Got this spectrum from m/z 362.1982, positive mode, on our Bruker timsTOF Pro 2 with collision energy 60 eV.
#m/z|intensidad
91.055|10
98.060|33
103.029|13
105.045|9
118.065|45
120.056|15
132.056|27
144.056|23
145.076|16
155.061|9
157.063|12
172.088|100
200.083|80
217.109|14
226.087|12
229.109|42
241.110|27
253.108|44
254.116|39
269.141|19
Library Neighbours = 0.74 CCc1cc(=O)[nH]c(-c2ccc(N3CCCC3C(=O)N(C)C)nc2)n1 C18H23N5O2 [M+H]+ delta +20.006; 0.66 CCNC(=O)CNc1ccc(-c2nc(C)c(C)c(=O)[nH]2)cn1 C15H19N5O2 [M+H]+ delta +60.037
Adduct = [M+H]+
Formula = C21H23N5O
Fragments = 253.108 C14H13N4O+, 229.109 C12H13N4O+, 200.083 C11H10N3O+, 172.088 C10H10N3+, 118.065 C8H8N+
Smiles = CCc1cc(=O)[nH]c(-c2ccc(N3CCC(Nc4ccccc4)C3)nc2)n1
